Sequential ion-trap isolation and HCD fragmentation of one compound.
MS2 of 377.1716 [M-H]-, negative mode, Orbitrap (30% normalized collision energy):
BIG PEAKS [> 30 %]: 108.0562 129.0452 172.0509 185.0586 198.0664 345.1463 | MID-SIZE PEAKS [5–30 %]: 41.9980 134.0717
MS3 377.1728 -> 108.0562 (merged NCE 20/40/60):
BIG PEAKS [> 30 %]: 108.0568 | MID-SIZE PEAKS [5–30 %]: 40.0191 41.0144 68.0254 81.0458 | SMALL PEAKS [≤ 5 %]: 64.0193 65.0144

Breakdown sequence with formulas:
C20H21N6O2- -(C15H15N3O2)-> C5H6N3-
FORMULA	C20H22N6O2
SMILES	COC1CC(CNC(=O)c2cnc3cnccc3c2)N(c2cc(C)ncn2)C1
